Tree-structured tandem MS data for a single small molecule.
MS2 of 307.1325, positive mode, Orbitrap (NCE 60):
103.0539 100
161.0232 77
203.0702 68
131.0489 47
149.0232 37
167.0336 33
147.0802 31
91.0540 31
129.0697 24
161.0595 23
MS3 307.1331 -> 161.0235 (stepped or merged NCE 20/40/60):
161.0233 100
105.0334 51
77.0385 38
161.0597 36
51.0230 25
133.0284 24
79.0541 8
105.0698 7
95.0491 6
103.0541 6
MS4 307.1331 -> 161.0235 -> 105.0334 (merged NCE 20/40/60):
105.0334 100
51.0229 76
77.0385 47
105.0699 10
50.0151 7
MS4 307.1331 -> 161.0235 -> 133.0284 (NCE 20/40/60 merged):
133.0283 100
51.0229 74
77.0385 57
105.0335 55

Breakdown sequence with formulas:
C20H19O3+ -(C11H14)-> C9H5O3+ -(C2O2)-> C7H5O+
C20H19O3+ -(C11H14)-> C9H5O3+ -(CO)-> C8H5O2+
Q: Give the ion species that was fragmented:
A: [M+H]+
Q: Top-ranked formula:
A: C20H18O3
Q: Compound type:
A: Chalcones and dihydrochalcones
Q: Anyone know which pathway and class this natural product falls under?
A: Shikimates and Phenylpropanoids / Flavonoids / Chalcones
Q: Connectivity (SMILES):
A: CC1(C)C=Cc2c(ccc(C(=O)C=Cc3ccccc3)c2O)O1
Q: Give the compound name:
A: lonchocarpin
